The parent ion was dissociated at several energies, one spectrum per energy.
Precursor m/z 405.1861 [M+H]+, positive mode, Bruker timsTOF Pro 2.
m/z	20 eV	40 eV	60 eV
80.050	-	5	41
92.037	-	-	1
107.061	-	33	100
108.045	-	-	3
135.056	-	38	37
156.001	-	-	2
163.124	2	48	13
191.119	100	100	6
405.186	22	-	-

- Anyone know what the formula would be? C21H26ClFN4O
- Deduced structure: CC(C)Cn1ncc(C(=O)NC2CCN(c3ccc(Cl)c(F)c3)C2)c1C1CC1
